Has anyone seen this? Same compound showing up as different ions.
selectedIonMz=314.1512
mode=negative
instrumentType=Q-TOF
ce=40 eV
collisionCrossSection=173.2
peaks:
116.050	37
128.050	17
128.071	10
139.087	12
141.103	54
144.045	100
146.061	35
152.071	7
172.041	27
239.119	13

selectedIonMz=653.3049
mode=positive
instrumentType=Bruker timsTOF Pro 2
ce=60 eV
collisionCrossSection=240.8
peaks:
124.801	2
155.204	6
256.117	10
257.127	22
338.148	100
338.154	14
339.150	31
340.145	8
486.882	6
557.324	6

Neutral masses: 315.1585 from 314.1512 as [M-H]-, 315.1578 from 653.3049 as [2M+Na]+.
Formula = C17H21N3O3
Fragments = from the [M-H]- precursor, 172.041 C10H6NO2-; 146.061 C9H8NO-; 144.045 C9H6NO-; 141.103 C7H13N2O-; 116.050 C8H6N-
Smiles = CNC(=O)C1CCCCN1C(=O)CC1C(=O)Nc2ccccc21
Name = N-methyl-1-[2-(2-oxo-2,3-dihydro-1H-indol-3-yl)acetyl]piperidine-2-carboxamide
